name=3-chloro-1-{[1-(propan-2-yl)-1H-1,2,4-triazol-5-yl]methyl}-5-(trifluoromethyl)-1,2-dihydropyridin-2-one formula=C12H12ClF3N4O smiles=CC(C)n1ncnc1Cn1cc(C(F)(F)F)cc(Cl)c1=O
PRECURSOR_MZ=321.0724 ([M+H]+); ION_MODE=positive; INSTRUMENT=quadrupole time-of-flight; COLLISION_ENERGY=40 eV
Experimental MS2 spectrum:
82.0403 81
96.0562 2
124.0877 12
177.9868 3
197.9934 100
279.0256 5
